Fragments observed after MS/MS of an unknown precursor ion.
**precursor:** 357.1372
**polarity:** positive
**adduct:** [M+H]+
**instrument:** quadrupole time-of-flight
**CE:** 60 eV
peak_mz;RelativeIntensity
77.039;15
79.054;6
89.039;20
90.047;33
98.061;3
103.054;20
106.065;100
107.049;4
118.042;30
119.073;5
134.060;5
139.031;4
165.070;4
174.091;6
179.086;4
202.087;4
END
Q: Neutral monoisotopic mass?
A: 356.1292
Q: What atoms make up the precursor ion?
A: C20H22ClN2O2+
Q: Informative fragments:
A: 77.039 = phenyl
Q: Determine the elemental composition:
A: C20H21ClN2O2
Q: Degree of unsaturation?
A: 11
Q: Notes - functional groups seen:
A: amide; lactam; benzene ring; aryl chloride
Q: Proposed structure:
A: O=C(NCCc1cccc(Cl)c1)c1ccc(CN2CCCC2=O)cc1
